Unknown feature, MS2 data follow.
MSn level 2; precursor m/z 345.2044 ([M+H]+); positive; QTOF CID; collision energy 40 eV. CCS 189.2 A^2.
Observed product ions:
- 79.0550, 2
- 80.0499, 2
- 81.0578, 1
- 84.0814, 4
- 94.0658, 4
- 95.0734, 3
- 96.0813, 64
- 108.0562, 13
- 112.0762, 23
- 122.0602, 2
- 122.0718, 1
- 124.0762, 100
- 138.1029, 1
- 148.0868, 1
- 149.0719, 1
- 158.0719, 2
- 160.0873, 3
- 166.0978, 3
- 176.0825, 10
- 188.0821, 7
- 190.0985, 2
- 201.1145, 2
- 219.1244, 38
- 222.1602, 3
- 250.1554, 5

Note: [M+H]+ assumed; M = 345.2044 - 1.0073 = 344.1971 Da.
formula_candidates=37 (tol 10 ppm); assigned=C17H24N6O2; error=+3.0 ppm; rdbe=9
My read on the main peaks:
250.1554 C13H20N3O2+, loss of C4H5N3
219.1244 C11H15N4O+, loss of C6H10N2O
188.0821 C10H10N3O+, loss of C7H15N3O
176.0825 C9H10N3O+, loss of C8H15N3O
124.0762 C7H10NO+, loss of C10H15N5O
112.0762 C6H10NO+, loss of C11H15N5O
108.0562 C5H6N3+, loss of C12H19N3O2
96.0813 C6H10N+, loss of C11H15N5O2
94.0658 C6H8N+, loss of C11H17N5O2
Fragments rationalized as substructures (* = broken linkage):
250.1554 *C(=O)C1CCN(Cc2noc(CCCC)n2)CC1
219.1244 *CN1CCC(C(=O)Nc2ncccn2)CC1
188.0821 *CCC(CC*)C(=O)Nc1ncccn1
124.0762 *CN1CCC(C(*)=O)CC1
Final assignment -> 1-[(5-butyl-1,2,4-oxadiazol-3-yl)methyl]-N-(pyrimidin-2-yl)piperidine-4-carboxamide, C17H24N6O2, CCCCc1nc(CN2CCC(C(=O)Nc3ncccn3)CC2)no1
